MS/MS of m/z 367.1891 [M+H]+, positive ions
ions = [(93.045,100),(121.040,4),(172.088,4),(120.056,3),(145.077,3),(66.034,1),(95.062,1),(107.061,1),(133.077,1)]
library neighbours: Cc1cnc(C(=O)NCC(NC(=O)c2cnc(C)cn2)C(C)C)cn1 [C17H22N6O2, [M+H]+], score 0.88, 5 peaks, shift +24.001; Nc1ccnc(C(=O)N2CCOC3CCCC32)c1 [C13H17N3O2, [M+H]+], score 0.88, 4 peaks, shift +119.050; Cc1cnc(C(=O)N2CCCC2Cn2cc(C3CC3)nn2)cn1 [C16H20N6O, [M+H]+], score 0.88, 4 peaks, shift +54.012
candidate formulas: C19H22N6O2 (+3.8 ppm), C16H26N6O2S (-5.4 ppm), C18H26N2O6 (+7.5 ppm); 61 CHNOPSFCl formulas within 10 ppm
formula: C19H22N6O2
groups: amide; pyrrolidine
smiles: Cc1cnc(C(=O)N2CCC(N(C(=O)c3cnc(C)cn3)C3CC3)C2)cn1
instrument: Bruker timsTOF Pro 2
collision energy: 60 eV
ccs: 189.3
